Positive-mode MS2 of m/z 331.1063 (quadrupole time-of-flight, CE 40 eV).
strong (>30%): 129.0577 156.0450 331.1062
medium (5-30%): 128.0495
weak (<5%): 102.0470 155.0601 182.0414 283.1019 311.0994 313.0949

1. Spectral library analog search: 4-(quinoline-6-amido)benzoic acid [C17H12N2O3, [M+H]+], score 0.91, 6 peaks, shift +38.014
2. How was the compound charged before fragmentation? [M+H]+
3. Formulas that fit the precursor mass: C13H25ClFO2PS (+1.5 ppm), C18H13F3N2O (+3.1 ppm), C11H16FN6O3P (-4.6 ppm); 75 CHNOPSFCl formulas within 10 ppm
4. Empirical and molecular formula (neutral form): C18H13F3N2O
5. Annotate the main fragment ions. 313.0949 C18H12F3N2+; 311.0994 C18H13F2N2O+; 156.0450 C10H6NO+; 129.0577 C9H7N+; 128.0495 C9H6N+
6. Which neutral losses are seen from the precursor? H2O (water) to 313.0949; FH (hydrogen fluoride) to 311.0994
7. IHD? 12
8. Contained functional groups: amide; benzene ring; pyridine; trifluoromethyl
9. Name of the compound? N-[2-methyl-5-(trifluoromethyl)phenyl]quinoline-6-carboxamide
10. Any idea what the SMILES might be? Cc1ccc(C(F)(F)F)cc1NC(=O)c1ccc2ncccc2c1
